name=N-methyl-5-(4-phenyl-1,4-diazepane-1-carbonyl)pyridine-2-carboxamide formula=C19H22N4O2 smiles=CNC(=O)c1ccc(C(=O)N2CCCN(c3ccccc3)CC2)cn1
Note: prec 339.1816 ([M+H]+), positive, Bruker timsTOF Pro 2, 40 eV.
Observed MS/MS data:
106.0293 [11] 135.0557 [11] 163.0508 [100] 165.0666 [21] 223.0870 [11] 227.1188 [17] 280.1446 [13] 321.1723 [15]
Ion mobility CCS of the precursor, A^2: 176.8
